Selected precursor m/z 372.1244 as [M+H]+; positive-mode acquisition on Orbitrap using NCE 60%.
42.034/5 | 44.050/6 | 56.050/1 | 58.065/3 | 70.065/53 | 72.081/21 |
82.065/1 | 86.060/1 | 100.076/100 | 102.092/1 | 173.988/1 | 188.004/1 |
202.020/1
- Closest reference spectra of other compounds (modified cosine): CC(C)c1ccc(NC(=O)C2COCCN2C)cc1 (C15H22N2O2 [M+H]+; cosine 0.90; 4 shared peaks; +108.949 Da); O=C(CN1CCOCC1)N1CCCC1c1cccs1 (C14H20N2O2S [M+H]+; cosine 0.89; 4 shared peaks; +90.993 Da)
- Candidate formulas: C17H23Cl2N3O2 (+1.1 ppm), C13H21ClF3N5S (+3.5 ppm), C8H21F4N7OS2 (-3.7 ppm); 52 CHNOPSFCl formulas within 5 ppm
- Assigned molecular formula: C17H23Cl2N3O2
- Diagnostic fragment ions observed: 100.076 = methylene-morpholinium
- SMILES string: CN1CCOC(C(=O)N2CCCN(c3ccc(Cl)c(Cl)c3)CC2)C1
